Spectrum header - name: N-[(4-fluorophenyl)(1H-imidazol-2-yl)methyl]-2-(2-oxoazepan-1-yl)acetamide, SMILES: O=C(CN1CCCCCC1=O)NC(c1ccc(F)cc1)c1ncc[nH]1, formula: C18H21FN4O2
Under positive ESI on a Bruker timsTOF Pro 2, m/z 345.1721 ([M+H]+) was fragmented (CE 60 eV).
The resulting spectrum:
81.071:4[C6H9+] 96.082:6[C6H10N+] 98.097:100[C6H12N+] 121.040:7[C6H5N2O+] 121.046:11 126.093:13[C7H12NO+] 134.041:5[C8H5FN+] 148.056:40[C9H7FN+] 174.059:39[C10H7FN2+] 175.067:66[C10H8FN2+]
CCS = 181.7
